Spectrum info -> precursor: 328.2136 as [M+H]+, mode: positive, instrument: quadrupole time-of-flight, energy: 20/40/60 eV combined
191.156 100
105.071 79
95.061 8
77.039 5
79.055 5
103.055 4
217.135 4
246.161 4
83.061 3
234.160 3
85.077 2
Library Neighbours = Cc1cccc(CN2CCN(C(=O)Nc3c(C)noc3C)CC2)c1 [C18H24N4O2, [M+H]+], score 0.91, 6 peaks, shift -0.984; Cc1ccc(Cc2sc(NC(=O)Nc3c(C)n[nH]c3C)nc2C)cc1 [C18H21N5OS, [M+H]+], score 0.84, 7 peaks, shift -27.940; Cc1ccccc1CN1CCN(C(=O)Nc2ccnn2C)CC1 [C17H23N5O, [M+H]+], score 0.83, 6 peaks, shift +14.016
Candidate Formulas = C18H25N5O (+1.3 ppm), C14H30FNO6 (+1.9 ppm), C13H25F4N5 (+5.2 ppm), C17H29NO5 (+5.3 ppm); 18 CHNOPSFCl formulas within 10 ppm
Formula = C18H25N5O
Fragments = 191.156 C12H19N2+, 105.071 C8H9+, 95.061 C5H7N2+
Name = N-[(3-methyl-1H-pyrazol-4-yl)methyl]-4-[(2-methylphenyl)methyl]piperazine-1-carboxamide
Smiles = Cc1ccccc1CN1CCN(C(=O)NCc2c[nH]nc2C)CC1
